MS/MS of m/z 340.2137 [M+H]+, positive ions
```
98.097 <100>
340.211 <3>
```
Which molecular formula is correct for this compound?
C19H25N5O
Formula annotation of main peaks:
98.097 C6H12N+
Compound:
4-{[(azepan-4-yl)[(pyrimidin-5-yl)methyl]amino]methyl}benzamide
Proposed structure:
NC(=O)c1ccc(CN(Cc2cncnc2)C2CCCNCC2)cc1
Which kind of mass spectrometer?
Bruker timsTOF Pro 2
Which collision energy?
20 eV
CCS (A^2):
184.1
